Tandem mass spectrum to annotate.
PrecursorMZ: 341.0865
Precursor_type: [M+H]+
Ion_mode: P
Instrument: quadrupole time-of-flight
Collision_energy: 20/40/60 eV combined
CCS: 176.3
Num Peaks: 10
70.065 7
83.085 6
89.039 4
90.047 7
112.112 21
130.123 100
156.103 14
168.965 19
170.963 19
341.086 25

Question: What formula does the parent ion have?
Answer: C15H22BrN2O2+
Question: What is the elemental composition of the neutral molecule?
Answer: C15H21BrN2O2
Question: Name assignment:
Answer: N-[(4-bromophenyl)methyl]-4-(hydroxymethyl)-4-methylpiperidine-1-carboxamide
Question: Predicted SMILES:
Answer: CC1(CO)CCN(C(=O)NCc2ccc(Br)cc2)CC1
